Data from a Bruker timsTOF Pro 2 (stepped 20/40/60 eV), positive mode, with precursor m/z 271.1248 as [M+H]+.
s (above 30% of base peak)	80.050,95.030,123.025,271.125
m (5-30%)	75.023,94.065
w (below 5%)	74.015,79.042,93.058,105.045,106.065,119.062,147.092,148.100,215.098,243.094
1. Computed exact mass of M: 270.1168
2. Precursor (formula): C16H16FN2O+
3. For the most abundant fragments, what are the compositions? 243.094 C14H12FN2O+, 148.100 C9H12N2+, 123.025 C7H4FO+, 95.030 C6H4F+, 94.065 C6H8N+, 93.058 C6H7N+, 80.050 C5H6N+, 75.023 C6H3+
4. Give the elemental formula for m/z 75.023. C6H3+
5. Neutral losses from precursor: C2H4 (ethylene) to 243.094
6. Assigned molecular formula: C16H15FN2O
7. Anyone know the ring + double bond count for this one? 10
8. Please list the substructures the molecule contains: amide; benzene ring; pyridine; pyrrolidine; aryl fluoride
9. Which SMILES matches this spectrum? O=C(c1cccc(F)c1)N1CCCC1c1ccncc1
10. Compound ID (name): 4-[1-(3-fluorobenzoyl)pyrrolidin-2-yl]pyridine
